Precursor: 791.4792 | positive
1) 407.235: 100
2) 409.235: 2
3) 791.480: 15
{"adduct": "[2M+Na]+", "neutral_mass": "384.2447", "formula": "C20H36N2O3S", "precursor_ion": "C40H72N4NaO6S2+", "instrument": "Bruker timsTOF Pro 2", "collision_energy": "20 eV", "ccs": "285.1"}
